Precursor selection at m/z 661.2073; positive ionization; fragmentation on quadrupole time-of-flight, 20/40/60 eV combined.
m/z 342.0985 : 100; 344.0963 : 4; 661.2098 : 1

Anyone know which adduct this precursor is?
[2M+Na]+
Elemental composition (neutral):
C16H18ClN3O2
